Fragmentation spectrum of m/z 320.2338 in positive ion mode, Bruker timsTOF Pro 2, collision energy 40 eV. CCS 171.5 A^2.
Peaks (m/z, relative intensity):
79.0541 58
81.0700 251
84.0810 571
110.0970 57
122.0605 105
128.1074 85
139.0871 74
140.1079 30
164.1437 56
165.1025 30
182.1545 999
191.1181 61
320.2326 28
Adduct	[M+H]+
Neutral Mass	319.2260
Formula	C18H29N3O2
Smiles	COc1cccc(CNC2CCN(C3CCCCC3O)CC2)n1
